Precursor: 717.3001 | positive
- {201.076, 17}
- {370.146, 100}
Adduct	[2M+Na]+
Neutral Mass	347.1558
Formula	C17H19F2N5O
Instrument	Bruker timsTOF Pro 2
Collision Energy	20/40/60 eV combined
Ccs	248.3
